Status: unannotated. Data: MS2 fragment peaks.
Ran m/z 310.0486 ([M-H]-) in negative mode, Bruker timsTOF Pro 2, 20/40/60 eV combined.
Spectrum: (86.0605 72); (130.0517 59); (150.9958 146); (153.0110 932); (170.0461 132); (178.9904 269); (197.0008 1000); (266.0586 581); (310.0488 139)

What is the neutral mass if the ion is [M-H]-? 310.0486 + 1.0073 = 311.0559 Da.
Elemental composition C14H14ClNO5 (-0.6 ppm, RDBE 8), picked from 65 formulas within 10 ppm.
Key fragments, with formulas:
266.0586 C13H13ClNO3-, loss of carbon dioxide (CO2)
178.9904 C9H4ClO2-, loss of C5H9NO3
170.0461 C7H8NO4-, loss of C7H5ClO
153.0110 C8H6ClO-, loss of C6H7NO4
150.9958 C8H4ClO-, loss of C6H9NO4
130.0517 C5H8NO3-, loss of C9H5ClO2
86.0605 C4H8NO-, loss of C10H5ClO4
Substructures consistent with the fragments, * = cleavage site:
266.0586 *C1COCCN1C(=O)C1Cc2cc(Cl)ccc2O1
178.9904 *C(=O)C1Cc2cc(Cl)ccc2O1
170.0461 *C(*)C(=O)N1CCOCC1C(=O)O
153.0110 *C1Cc2cc(Cl)ccc2O1
Our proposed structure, O=C(O)C1COCCN1C(=O)C1Cc2cc(Cl)ccc2O1, matches the formula C14H14ClNO5.
